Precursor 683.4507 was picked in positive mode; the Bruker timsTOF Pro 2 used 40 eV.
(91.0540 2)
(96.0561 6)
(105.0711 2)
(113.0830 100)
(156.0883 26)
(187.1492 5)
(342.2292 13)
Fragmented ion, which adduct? [2M+H]+
State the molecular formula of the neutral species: C19H27N5O
Which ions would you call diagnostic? 91.0540 = benzyl/tropylium
functional_groups: urea; benzene ring
Predicted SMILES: Cn1cnc(CNC(=O)NC(CC2CCCCC2)c2ccccc2)n1
